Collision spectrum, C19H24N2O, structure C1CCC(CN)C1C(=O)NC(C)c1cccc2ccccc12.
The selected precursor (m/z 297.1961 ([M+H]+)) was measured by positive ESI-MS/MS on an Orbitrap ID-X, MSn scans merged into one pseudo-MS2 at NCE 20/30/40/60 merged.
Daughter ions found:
44.013 <5>(CH2NO+)  55.054 <5>(C4H7+)  77.038 <3>(C6H5+)  81.070 <4>(C6H9+)  83.085 <3>(C6H11+)  95.049 <7>(C6H7O+)  102.046 <3>  115.054 <13>  126.046 <5>(C10H6+)  126.091 <21>(C7H12NO+)  127.054 <6>(C10H7+)  128.062 <18>(C10H8+)  129.070 <10>(C10H9+)  143.118 <4>(C7H15N2O+)  145.065 <11>  150.046 <9>  152.062 <40>(C12H8+)  153.070 <23>(C12H9+)  154.078 <12>(C12H10+)  155.085 <100>(C12H11+)
